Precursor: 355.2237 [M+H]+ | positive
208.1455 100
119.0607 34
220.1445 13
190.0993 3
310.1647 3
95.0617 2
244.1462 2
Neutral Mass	354.2168
Formula	C19H26N6O
Rdbe	10
Smiles	CCN1C(=O)CCC(CNCc2cc(C#N)n(C)c2)C1c1cnn(C)c1
Instrument	Bruker timsTOF Pro 2
Collision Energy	20 eV
Ccs	193.6
